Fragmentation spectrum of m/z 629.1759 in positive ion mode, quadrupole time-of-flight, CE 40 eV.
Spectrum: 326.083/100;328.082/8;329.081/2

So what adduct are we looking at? [2M+Na]+
Provide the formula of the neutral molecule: C16H17NO3S
Unsaturation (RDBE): 9
